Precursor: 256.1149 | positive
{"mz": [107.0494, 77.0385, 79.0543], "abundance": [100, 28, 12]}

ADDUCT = [M+H]+
NEUTRAL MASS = 255.1071
FORMULA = C13H15F2NO2
FRAGMENTS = 107.0494 C7H7O+; 79.0543 C6H7+; 77.0385 C6H5+
DIAGNOSTIC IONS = 77.0385 = phenyl
GROUPS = amide, phenol, benzene ring
SMILES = CC1C(C(=O)N(C)Cc2cccc(O)c2)C1(F)F
INSTRUMENT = Bruker timsTOF Pro 2
COLLISION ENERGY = 40 eV
CCS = 153.3
